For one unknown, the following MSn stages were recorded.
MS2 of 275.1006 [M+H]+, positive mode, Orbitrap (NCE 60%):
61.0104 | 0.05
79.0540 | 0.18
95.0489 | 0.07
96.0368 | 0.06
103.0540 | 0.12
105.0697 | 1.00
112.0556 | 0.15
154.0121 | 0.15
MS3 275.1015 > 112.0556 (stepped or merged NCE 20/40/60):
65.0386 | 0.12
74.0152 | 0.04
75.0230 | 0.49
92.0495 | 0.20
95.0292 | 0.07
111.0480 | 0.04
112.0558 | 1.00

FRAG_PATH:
C15H16FN2S+ -(C9H9NS)-> C6H7FN+
- Elemental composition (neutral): C15H15FN2S
- Structure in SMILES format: CC(NC(=S)Nc1ccc(F)cc1)c1ccccc1
